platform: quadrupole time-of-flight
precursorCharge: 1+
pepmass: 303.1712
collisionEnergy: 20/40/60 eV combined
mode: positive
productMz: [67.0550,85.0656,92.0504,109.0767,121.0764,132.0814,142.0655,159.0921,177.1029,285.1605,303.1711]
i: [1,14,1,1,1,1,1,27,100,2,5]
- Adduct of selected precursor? [M+H]+
- Formula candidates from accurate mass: C10H22N8OS (+0.6 ppm), C17H22N2O3 (+2.9 ppm), C14H26ClF3O (+5.0 ppm), C17H22F4 (-6.1 ppm); 22 CHNOPSFCl formulas within 10 ppm
- Give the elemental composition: C17H22N2O3
- Elemental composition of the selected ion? C17H23N2O3+
- Moieties: amide; lactam; benzene ring
- Name: 2-(oxan-2-yl)-N-[2-(2-oxopyrrolidin-1-yl)phenyl]acetamide
- Compound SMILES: C1CCC(CC(=O)Nc2ccccc2N2CCCC2=O)OC1
